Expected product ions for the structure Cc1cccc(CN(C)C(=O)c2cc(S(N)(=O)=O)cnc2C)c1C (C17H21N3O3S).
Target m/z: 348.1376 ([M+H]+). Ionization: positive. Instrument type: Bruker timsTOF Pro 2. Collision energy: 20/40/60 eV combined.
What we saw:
**HIGH (>30%)** 119.086, 348.138
**MID (5-30%)** 91.055, 148.113, 171.023, 199.018, 201.034
**LOW (<5%)** 77.040, 103.055, 104.062, 117.071, 242.060, 317.096
CCS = 178.3
